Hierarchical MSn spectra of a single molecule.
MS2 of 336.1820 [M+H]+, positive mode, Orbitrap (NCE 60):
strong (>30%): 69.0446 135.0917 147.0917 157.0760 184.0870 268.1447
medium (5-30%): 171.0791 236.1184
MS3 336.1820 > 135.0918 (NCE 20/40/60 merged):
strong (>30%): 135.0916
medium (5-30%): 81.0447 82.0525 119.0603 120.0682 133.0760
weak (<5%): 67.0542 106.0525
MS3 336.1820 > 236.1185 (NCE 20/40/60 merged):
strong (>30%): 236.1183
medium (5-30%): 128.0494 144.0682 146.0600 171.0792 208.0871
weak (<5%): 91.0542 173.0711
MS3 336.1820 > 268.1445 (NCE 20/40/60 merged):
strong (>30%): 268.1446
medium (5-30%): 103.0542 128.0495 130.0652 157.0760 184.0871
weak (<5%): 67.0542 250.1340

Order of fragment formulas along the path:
C19H22N5O+ -(C11H11N3O)-> C8H11N2+
C19H22N5O+ -(C4H8N2O)-> C15H14N3+
C19H22N5O+ -(C3H4N2)-> C16H18N3O+
1. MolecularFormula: C19H21N5O
2. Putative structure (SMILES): OC(c1ncc[nH]1)C1CCN(c2cnc(-c3ccccc3)cn2)CC1
